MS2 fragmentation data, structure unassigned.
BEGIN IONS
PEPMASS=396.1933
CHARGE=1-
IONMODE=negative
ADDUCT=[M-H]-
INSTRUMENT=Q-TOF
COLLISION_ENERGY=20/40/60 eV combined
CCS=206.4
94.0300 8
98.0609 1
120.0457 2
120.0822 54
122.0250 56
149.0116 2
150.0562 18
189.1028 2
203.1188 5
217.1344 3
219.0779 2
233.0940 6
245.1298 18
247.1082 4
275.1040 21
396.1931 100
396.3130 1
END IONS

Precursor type [M-H]-; M(neutral) = 396.1933 + 1.0073 = 397.2006 Da.
70 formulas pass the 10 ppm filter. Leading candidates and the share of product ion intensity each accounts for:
C15H27N9O2S -0.7 ppm, 100%
C22H27N3O4 +1.1 ppm, 100%
C19H28FN3O5 -1.8 ppm, 100%
C20H32NO5P -3.1 ppm, 100%
C17H28ClN7O2 +3.2 ppm, 100%
Coverage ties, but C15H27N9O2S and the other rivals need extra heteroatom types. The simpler C22H27N3O4 is right (+1.1 ppm; RDBE 11).
Key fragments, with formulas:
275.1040 C14H15N2O4-, loss of C8H11N
245.1298 C14H17N2O2-, loss of C8H9NO2
150.0562 C8H8NO2-, loss of C14H18N2O2
122.0250 C6H4NO2-, loss of C16H22N2O2
120.0822 C8H10N-, loss of C14H16N2O4
Here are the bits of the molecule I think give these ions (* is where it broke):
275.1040 *C(=O)CN(CC)CC(=O)Nc1ccc2c(c1)OCCO2
245.1298 *C(=O)CN(CC)CC(=O)Nc1ccc(CC)cc1
150.0562 *Nc1ccc2c(c1)OCCO2
120.0822 *Nc1ccc(CC)cc1
The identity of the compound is CCc1ccc(NC(=O)CN(CC)CC(=O)Nc2ccc3c(c2)OCCO3)cc1, formula C22H27N3O4.
